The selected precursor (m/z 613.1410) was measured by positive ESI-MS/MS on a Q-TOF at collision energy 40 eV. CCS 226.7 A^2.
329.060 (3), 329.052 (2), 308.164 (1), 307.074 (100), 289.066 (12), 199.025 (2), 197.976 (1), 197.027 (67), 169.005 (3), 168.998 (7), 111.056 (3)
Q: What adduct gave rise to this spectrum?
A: [2M+H]+
Q: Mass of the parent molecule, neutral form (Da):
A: 306.0674
Q: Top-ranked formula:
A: C14H14N2O4S
Q: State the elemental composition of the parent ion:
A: C28H29N4O8S2+
Q: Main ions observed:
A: 197.027 C9H9O3S+
Q: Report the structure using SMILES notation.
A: CCS(=O)(=O)c1ccccc1C(=O)Nc1cnccc1O
